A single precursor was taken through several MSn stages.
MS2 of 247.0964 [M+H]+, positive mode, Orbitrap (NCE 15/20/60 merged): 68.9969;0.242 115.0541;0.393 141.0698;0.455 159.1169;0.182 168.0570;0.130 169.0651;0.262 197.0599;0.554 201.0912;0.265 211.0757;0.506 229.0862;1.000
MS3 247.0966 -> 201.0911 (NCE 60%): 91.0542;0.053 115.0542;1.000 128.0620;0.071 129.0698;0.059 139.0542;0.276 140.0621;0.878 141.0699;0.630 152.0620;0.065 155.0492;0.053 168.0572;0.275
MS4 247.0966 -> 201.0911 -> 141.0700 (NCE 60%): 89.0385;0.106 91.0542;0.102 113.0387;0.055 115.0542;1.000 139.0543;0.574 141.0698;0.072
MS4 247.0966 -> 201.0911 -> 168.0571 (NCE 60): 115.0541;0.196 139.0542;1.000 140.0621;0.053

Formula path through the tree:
C14H15O4+ -(CH2O2)-> C13H13O2+ -(C2H4O2)-> C11H9+
C14H15O4+ -(CH2O2)-> C13H13O2+ -(CH5O)-> C12H8O+
Formula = C14H14O4
Smiles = COC1=CC(=O)OC(C=Cc2ccccc2)C1O
